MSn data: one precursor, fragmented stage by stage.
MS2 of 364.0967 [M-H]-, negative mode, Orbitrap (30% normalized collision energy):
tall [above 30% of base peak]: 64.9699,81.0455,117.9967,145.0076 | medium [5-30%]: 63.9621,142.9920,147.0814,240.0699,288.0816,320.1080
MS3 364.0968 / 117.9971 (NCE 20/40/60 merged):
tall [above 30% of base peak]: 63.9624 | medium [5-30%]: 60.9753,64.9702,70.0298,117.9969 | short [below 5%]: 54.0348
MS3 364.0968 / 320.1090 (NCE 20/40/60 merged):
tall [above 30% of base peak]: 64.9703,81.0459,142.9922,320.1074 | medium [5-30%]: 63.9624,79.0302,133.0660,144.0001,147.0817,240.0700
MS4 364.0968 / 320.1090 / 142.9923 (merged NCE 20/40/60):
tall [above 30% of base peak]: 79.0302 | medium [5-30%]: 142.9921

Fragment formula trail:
C16H18N3O5S-, minus C13H14N2O3 gives C3H4NO2S-
C16H18N3O5S-, minus CO2 gives C15H18N3O3S-, minus C11H15NO gives C4H3N2O2S-
1. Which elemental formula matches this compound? C16H19N3O5S
2. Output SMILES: COc1cccc(C2CCCN2S(=O)(=O)c2cnn(CC(=O)O)c2)c1
